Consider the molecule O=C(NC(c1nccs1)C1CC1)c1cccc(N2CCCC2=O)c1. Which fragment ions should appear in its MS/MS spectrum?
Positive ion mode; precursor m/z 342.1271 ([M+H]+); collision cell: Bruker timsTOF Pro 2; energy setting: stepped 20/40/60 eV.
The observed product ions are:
138.038 999 C7H8NS+
123.014 238 C6H5NS+
136.022 209 C7H6NS+
188.071 167 C11H10NO2+
160.076 125 C10H10NO+
140.034 53
98.006 53 C4H4NS+
342.127 38 C18H20N3O2S+
105.057 31 C7H7N+
104.050 26 C7H6N+
132.045 23 C8H6NO+
